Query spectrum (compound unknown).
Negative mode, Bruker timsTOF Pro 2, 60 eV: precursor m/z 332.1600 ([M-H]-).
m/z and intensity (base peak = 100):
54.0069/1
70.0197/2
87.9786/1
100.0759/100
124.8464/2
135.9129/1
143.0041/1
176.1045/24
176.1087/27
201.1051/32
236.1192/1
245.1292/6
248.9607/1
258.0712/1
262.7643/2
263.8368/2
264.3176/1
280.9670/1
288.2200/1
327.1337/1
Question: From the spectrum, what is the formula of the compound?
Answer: C17H23N3O4
Question: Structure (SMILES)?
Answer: CC(C)(C)C(=O)Nc1cccc(C(=O)N2CCOC(C(N)=O)C2)c1
